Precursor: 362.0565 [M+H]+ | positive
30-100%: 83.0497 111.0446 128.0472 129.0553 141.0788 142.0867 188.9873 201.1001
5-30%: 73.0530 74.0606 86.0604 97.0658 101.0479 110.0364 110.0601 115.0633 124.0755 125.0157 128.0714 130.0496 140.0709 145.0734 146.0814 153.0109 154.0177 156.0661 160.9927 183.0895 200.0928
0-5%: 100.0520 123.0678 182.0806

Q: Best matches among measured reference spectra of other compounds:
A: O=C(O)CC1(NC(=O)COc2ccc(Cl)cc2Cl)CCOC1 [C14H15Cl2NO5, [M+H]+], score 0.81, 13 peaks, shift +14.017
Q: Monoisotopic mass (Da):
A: 361.0484
Q: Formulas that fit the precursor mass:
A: C14H17ClFN3OS2 (+1.8 ppm), C20H9F2N3S (+1.9 ppm), C15H17Cl2NO5 (+2.3 ppm), C10H15Cl2F2N5O3 (-7.7 ppm); 130 CHNOPSFCl formulas within 10 ppm
Q: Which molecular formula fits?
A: C15H17Cl2NO5
Q: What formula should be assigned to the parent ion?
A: C15H18Cl2NO5+
Q: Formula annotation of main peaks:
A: 188.9873 C8H7Cl2O+; 141.0788 C7H11NO2+; 129.0553 C6H9O3+
Q: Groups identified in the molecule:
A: carboxylic acid; amide; benzene ring; aryl chloride
Q: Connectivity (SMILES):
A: CC(Oc1ccc(Cl)cc1Cl)C(=O)NC1(CC(=O)O)CCOC1
Q: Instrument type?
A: Bruker timsTOF Pro 2
Q: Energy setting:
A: 40 eV
Q: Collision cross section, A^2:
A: 177.8
